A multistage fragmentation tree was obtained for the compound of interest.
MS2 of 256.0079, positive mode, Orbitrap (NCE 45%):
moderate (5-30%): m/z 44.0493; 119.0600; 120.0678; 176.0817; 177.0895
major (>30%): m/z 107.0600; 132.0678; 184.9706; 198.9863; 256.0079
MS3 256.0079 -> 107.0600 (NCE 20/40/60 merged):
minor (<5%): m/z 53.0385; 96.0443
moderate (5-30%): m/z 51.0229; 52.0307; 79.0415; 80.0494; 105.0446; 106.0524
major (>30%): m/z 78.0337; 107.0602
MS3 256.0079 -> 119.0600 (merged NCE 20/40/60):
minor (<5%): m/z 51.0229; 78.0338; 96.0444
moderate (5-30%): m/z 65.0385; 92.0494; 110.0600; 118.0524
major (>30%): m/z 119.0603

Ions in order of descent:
C9H11BrN3O+ -(C3H4BrNO)-> C6H7N2+
C9H11BrN3O+ -(C2H4BrNO)-> C7H7N2+
- Adduct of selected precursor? [M+H]+
- Write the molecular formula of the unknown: C9H10BrN3O
- Assigned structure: O=C1CN(c2cncc(Br)c2)CCN1
